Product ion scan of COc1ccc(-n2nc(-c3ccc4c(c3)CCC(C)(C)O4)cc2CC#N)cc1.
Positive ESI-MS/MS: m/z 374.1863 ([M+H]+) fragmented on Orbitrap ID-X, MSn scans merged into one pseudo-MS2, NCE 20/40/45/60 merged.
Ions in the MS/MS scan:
**INTENSE [30-100%]** 318.1240	374.1868
**MODERATE [5-30%]** 69.0698	103.0543	161.0710	187.1119	188.0820	260.0376
